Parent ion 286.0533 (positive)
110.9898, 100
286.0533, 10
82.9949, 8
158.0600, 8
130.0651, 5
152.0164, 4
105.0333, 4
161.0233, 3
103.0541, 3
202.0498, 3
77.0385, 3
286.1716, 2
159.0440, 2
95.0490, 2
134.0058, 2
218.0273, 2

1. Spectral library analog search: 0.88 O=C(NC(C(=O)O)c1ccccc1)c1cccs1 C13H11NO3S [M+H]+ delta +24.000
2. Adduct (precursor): [M+H-H2O]+
3. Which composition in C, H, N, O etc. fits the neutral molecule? C15H13NO4S
4. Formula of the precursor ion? C15H12NO3S+
5. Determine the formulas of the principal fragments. 161.0233 C9H5O3+; 158.0600 C10H8NO+; 152.0164 C7H6NOS+; 130.0651 C9H8N+; 110.9898 C5H3OS+; 105.0333 C7H5O+; 103.0541 C8H7+; 82.9949 C4H3S+
6. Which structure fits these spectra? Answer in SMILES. O=C(NCC(O)c1ccc(-c2ccco2)o1)c1cccs1
7. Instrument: Orbitrap ID-X, MSn scans merged into one pseudo-MS2
8. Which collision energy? NCE 15/20/40/60 merged
